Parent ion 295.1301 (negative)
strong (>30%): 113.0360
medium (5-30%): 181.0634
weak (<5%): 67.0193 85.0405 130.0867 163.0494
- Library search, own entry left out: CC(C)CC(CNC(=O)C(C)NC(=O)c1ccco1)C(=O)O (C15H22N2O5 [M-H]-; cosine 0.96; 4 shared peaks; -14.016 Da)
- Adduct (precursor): [M-H]-
- MONOISOTOPIC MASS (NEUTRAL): 296.1372
- What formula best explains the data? C14H20N2O5
- Formula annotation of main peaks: 181.0634 C8H9N2O3-, 130.0867 C6H12NO2-, 113.0360 C4H5N2O2-
- Which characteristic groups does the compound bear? carboxylic acid, amide, furan
- Annotated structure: CCCC(CNC(=O)C(C)NC(=O)c1ccco1)C(=O)O
- Exam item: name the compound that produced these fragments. 2-({2-[(furan-2-yl)formamido]propanamido}methyl)pentanoic acid
- Instrument: Bruker timsTOF Pro 2
- Collision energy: 40 eV
- Collision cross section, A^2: 170.7
